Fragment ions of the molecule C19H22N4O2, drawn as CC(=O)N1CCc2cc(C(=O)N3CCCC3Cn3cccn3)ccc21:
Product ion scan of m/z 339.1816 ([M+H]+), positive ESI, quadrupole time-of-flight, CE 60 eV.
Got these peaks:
77.0390 3 C6H5+
91.0546 12 C7H7+
117.0580 9 C8H7N+
118.0655 50 C8H8N+
121.0652 8
146.0606 100 C9H8NO+
188.0714 3 C11H10NO2+
229.1338 3 C14H17N2O+
